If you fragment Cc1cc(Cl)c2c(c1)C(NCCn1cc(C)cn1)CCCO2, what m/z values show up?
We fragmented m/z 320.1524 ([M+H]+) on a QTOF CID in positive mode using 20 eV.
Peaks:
**Abundant (above 30% of base peak)** 195.0578 [C11H12ClO+]
**Less abundant (5-30%)** 126.1033 [C6H12N3+]	160.0884
**Low abundance (below 5%)** 159.0812 [C11H11O+]	83.0610 [C4H7N2+]	320.1537 [C17H23ClN3O+]
